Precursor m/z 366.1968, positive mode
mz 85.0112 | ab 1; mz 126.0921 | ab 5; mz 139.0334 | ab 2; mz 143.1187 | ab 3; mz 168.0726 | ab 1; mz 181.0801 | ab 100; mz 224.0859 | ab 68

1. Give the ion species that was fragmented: [M+H]+
2. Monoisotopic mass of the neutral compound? 365.1885
3. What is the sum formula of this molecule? C17H27N5O2S
4. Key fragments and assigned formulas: 224.0859 C10H14N3OS+; 181.0801 C9H13N2S+; 143.1187 C7H15N2O+; 126.0921 C7H12NO+
5. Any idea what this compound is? 3-(carbamoylmethyl)-N-{2-[2-(pyrrolidin-1-yl)-1,3-thiazol-4-yl]ethyl}piperidine-1-carboxamide
6. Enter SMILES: C(N)(=O)CC1CCCN(C(=O)NCCc2csc(N3CCCC3)n2)C1
7. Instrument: Bruker timsTOF Pro 2
8. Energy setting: 40 eV
9. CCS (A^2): 186.0
